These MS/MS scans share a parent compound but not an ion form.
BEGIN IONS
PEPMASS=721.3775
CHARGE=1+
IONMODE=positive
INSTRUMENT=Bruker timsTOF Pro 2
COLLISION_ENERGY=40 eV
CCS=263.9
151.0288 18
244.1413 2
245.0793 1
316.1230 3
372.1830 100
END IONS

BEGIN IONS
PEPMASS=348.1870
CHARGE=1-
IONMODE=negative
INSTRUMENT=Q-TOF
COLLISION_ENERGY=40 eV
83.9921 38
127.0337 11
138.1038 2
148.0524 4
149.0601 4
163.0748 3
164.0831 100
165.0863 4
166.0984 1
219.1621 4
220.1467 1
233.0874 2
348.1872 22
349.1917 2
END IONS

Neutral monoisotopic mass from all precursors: 349.1941 from 721.3775 as [2M+Na]+, 349.1943 from 348.1870 as [M-H]-.
Which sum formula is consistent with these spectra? C17H27N5OS
Top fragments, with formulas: from the [2M+Na]+ precursor, 372.1830 C17H27N5NaOS+
Structure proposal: CN(Cc1nccs1)C(=O)Nc1cc(C(C)(C)C)nn1C(C)(C)C
